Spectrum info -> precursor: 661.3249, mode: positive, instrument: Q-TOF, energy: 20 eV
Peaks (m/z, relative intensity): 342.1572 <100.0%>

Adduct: [2M+Na]+
Formula: C20H21N3O
Precursor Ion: C40H42N6NaO2+
Fragments: 342.1572 C20H21N3NaO+
